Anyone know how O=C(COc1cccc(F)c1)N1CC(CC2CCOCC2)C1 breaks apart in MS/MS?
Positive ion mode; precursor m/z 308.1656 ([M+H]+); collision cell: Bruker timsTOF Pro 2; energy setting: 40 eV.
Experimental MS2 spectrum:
{"ms2": [[166.1241, 12], [154.1218, 15, "C9H16NO+"], [140.1053, 32, "C8H14NO+"], [125.0404, 100, "C7H6FO+"], [98.0598, 17, "C5H8NO+"], [97.0450, 24, "C6H6F+"], [95.0293, 59, "C6H4F+"], [93.0703, 31, "C7H9+"], [79.0539, 18, "C6H7+"], [77.0392, 18], [72.0452, 12, "C3H6NO+"], [67.0549, 16, "C5H7+"]]}
Ion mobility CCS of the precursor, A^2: 183.3
